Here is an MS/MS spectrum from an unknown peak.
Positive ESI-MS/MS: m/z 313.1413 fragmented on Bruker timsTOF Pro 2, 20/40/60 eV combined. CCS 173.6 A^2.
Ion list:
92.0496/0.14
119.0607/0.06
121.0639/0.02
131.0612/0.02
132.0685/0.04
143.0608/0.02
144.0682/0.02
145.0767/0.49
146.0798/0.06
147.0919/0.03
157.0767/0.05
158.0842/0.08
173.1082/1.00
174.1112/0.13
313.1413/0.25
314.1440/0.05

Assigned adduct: [M+H]+. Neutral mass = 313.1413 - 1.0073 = 312.1340 Da.
43 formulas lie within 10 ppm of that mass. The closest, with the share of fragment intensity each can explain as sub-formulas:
C15H16N6O2 +1.8 ppm, 98%
C12H17FN6O3 -1.9 ppm, 98%
C13H21N4O3P -3.5 ppm, 98%
C14H21ClN4O2 -4.1 ppm, 95%
C12H20N6O2S -9.0 ppm, 98%
Tie-break: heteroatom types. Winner C15H16N6O2 (+1.8 ppm, RDBE 11); runner-up C12H17FN6O3 needs more element kinds.
What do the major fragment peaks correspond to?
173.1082 C11H13N2+, loss of C4H4N4O2
158.0842 C10H10N2+, loss of C5H7N4O2
157.0767 C10H9N2+, loss of C5H8N4O2
147.0919 C9H11N2+, loss of C6H6N4O2
145.0767 C9H9N2+, loss of C6H8N4O2
132.0685 C8H8N2+, loss of C7H9N4O2
119.0607 C7H7N2+, loss of C8H10N4O2
Bond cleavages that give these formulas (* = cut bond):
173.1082 *C(C)c1nc2ccccc2n1CC
147.0919 *c1nc2ccccc2n1CC
145.0767 *c1nc2ccccc2n1CC
132.0685 *Cn1c(*)nc2ccccc21
Top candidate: N-[1-(1-ethyl-1H-1,3-benzodiazol-2-yl)ethyl]-5-nitropyrimidin-2-amine, C15H16N6O2, SMILES CCn1c(C(C)Nc2ncc([N+](=O)[O-])cn2)nc2ccccc21
